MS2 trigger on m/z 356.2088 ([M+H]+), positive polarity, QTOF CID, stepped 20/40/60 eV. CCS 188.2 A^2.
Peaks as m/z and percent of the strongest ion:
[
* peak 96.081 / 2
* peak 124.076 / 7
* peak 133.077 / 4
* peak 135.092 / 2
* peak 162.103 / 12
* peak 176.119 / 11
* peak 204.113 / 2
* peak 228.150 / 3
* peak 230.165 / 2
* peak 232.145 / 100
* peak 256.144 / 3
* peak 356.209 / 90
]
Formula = C19H25N5O2
Smiles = Cc1cc(N2CCCC(O)(Cc3nc(C4CC4)no3)C2)nc(C2CC2)n1
